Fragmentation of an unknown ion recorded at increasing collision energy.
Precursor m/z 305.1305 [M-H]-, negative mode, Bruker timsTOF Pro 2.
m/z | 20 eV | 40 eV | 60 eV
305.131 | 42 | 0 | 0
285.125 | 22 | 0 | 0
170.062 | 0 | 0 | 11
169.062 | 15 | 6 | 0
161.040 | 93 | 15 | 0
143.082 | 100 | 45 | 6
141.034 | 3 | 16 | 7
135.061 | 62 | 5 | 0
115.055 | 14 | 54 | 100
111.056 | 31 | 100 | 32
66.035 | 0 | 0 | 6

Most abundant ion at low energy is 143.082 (C6H11N2O2-); at high energy it is 115.055 (C9H7-).
Can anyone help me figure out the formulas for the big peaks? 285.125 C16H17N2O3-, 169.062 C7H9N2O3-, 161.040 C10H6FO-, 143.082 C6H11N2O2-, 141.034 C10H5O-, 135.061 C9H8F-, 115.055 C9H7-, 111.056 C5H7N2O-. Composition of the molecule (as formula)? C16H19FN2O3. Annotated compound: (2S,4S)-1-[4-(2-fluorophenyl)but-3-enoyl]-4-methoxypyrrolidine-2-carboxamide. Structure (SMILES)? COC1CC(C(N)=O)N(C(=O)CC=Cc2ccccc2F)C1.
